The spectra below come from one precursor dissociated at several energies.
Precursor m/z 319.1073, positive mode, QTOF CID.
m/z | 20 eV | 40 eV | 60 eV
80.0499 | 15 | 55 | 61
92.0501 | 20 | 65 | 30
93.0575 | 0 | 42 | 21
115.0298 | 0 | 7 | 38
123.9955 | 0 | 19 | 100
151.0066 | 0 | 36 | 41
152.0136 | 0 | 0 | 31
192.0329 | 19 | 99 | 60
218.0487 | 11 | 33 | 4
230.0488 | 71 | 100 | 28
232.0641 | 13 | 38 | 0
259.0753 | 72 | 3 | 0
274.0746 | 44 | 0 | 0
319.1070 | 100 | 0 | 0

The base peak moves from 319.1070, C14H16ClN6O+, at the lowest energy to 123.9955, C6H3ClN+, at the highest.
- Anyone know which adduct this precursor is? [M+H]+
- Which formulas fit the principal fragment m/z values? 232.0641 C12H11ClN3+; 230.0488 C12H9ClN3+; 218.0487 C11H9ClN3+; 192.0329 C9H7ClN3+; 151.0066 C7H4ClN2+; 123.9955 C6H3ClN+; 115.0298 C7H3N2+; 92.0501 C6H6N+
- What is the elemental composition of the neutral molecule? C14H15ClN6O
- Write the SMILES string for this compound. COC1CN(c2ncc(Cl)c(C)c2C#N)CC1c1c[nH]nn1
- Compound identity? 5-chloro-2-[(3S,4S)-3-methoxy-4-(1H-1,2,3-triazol-4-yl)pyrrolidin-1-yl]-4-methylpyridine-3-carbonitrile
